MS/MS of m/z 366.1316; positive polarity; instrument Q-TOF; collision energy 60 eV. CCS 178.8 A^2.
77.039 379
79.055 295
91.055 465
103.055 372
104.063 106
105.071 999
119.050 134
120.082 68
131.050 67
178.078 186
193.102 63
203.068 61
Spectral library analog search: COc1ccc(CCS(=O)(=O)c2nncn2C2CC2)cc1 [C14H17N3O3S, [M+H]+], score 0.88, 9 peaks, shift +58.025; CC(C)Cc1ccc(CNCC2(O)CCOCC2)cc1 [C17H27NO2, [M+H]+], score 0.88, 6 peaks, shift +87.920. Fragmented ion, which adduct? [M+H]+. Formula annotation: C19H18F3NO3. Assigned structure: O=C(NCc1cccc(COCC(F)(F)F)c1)C1COc2ccccc21.
